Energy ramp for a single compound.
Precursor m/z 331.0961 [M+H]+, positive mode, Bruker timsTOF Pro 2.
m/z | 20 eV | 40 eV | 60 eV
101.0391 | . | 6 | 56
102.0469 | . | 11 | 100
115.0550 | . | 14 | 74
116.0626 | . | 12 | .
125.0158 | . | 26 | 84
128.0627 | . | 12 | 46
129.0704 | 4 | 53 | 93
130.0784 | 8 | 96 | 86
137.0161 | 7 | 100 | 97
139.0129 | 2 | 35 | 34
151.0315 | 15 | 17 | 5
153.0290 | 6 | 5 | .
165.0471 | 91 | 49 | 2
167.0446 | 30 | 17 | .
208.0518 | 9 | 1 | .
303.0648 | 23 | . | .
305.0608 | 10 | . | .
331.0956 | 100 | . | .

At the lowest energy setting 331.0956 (C16H16ClN4O2+) is the base peak; at the highest, 102.0469 (C8H6+) is.
Formula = C16H15ClN4O2
Smiles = Cc1nc(Cc2noc(C3(c4cccc(Cl)c4)CCC3)n2)no1
